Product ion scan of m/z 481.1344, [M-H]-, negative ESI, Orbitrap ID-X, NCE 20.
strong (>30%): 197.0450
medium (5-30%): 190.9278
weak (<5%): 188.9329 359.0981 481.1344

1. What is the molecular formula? C22H26O12
2. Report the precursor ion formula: C22H25O12-
3. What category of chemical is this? Hydrolyzable tannins
4. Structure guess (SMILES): COc1cc(C(=O)OCc2ccc(OC3OC(CO)C(O)C(O)C3O)c(O)c2)cc(OC)c1O
